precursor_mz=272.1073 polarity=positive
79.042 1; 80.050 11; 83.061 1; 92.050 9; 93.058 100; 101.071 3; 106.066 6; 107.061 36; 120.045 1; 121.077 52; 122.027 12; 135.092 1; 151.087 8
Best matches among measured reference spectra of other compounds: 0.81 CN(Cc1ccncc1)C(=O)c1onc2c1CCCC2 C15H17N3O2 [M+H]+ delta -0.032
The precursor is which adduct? [M+H]+
Candidate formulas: C11H14F5NO (+1.7 ppm), C9H22NO4PS (-2.6 ppm), C11H17N3O3S (+3.5 ppm), C9H19FNO5P (+5.7 ppm), C10H20Cl2FN3 (-6.7 ppm); 27 CHNOPSFCl formulas within 10 ppm
Formula: C11H17N3O3S
What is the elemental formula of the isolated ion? C11H18N3O3S+
In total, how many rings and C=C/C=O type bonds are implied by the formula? 5
2D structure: CN(Cc1ccncc1)C(=O)CN(C)S(C)(=O)=O
MS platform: Bruker timsTOF Pro 2
CE: 40 eV
Collision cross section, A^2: 156.4
